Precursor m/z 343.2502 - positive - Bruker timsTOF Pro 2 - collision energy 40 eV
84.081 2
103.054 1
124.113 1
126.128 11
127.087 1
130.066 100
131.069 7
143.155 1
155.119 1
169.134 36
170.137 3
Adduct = [M+H]+
Neutral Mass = 342.2420
Formula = C20H30N4O
Fragments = 169.134 C9H17N2O+; 130.066 C9H8N+; 126.128 C8H16N+
Groups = tertiary amine, urea, benzene ring, indole, piperidine
Smiles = CCCN1CCC(NC(=O)N(CC)Cc2ccc3[nH]ccc3c2)CC1
